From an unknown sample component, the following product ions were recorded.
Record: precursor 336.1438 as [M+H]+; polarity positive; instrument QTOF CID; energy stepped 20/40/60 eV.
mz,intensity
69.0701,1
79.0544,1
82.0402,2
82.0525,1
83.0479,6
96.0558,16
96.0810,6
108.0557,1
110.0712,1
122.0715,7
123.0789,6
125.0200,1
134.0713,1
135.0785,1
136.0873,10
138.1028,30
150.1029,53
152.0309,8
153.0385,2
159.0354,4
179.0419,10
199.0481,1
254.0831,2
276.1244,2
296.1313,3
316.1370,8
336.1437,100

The [M+H]+ assignment implies a neutral mass of 336.1438 - 1.0073 = 335.1365 Da.
With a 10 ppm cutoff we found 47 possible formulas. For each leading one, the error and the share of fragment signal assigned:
C11H22FN7S2 +0.9 ppm, 93%
C11H22N5O5P +2.0 ppm, 90%
C16H16F3N5 +2.2 ppm, 96%
C10H18FN7O5 +3.5 ppm, 95%
Formula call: C16H16F3N5 | +2.2 ppm | RDBE 10
How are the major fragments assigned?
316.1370 C16H16F2N5+, loss of hydrogen fluoride (FH)
179.0419 C9H5F2N2+, loss of C7H12FN3
152.0309 C8H4F2N+, loss of C8H13FN4
150.1029 C8H12N3+, loss of C8H5F3N2
138.1028 C7H12N3+, loss of C9H5F3N2
136.0873 C7H10N3+, loss of C9H7F3N2
123.0789 C6H9N3+, loss of C10H8F3N2
122.0715 C6H8N3+, loss of C10H9F3N2
96.0558 C4H6N3+, loss of C12H11F3N2
Likely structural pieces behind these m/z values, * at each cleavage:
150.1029 *Cc1nnc2n1CCCCC2
138.1028 *c1nnc2n1CCCCC2
136.0873 *c1nnc2n1CCCCC2
The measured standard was 3-[({5H,6H,7H,8H,9H-[1,2,4]triazolo[4,3-a]azepin-3-yl}methyl)amino]-4-(trifluoromethyl)benzonitrile (C16H16F3N5), SMILES c1cc(C(F)(F)F)c(NCc2nnc3n2CCCCC3)cc1C#N.
